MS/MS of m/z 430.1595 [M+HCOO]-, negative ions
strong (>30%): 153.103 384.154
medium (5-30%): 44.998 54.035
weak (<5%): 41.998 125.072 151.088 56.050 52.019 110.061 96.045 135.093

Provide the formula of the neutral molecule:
C18H22F3N3O3
MS2 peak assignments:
384.154 C18H21F3N3O3-, 153.103 C8H13N2O-, 151.088 C8H11N2O-, 125.072 C6H9N2O-, 56.050 C3H6N-, 54.035 C3H4N-, 52.019 C3H2N-, 41.998 CNO-
Is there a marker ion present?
41.998 = cyanate
Proposed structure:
O=C(NC1CC1)C1CCCN1C(=O)NCCc1ccc(OC(F)(F)F)cc1
Instrument:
Orbitrap ID-X, MSn scans merged into one pseudo-MS2
Energy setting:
NCE 15/20/40/60 merged
